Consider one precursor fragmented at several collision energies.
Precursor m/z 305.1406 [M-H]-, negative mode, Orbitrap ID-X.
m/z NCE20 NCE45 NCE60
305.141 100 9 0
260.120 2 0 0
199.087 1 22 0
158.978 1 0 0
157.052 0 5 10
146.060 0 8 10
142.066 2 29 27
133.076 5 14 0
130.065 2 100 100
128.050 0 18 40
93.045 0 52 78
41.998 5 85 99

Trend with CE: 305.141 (C18H17N4O-) dominant early, 130.065 (C9H8N-) dominant late.
{"fragments": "199.087 C12H11N2O-, 142.066 C10H8N-, 133.076 C8H9N2-, 130.065 C9H8N-, 128.050 C9H6N-, 93.045 C5H5N2-, 41.998 CNO-", "formula": "C18H18N4O", "name": "2-(1H-indol-3-yl)-N-[1-(pyridin-2-yl)azetidin-3-yl]acetamide", "smiles": "O=C(Cc1c[nH]c2ccccc12)NC1CN(c2ccccn2)C1"}
